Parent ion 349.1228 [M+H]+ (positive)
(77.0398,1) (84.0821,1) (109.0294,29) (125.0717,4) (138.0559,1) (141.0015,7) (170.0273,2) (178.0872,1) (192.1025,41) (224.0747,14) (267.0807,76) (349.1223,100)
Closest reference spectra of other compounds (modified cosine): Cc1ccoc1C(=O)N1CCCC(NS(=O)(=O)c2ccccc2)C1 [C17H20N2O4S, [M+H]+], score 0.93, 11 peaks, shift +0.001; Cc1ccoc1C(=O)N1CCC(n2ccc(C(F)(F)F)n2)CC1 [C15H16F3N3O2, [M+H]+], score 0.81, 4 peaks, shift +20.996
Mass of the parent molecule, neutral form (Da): 348.1144
Top-ranked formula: C17H20N2O4S
Major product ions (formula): 267.0807 C12H15N2O3S+, 224.0747 C11H14NO2S+, 192.1025 C11H14NO2+, 141.0015 C6H5O2S+, 109.0294 C6H5O2+
Suggested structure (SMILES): Cc1ccc(C(=O)N2CCCC(NS(=O)(=O)c3ccccc3)C2)o1
Instrument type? Bruker timsTOF Pro 2
Which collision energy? 20 eV
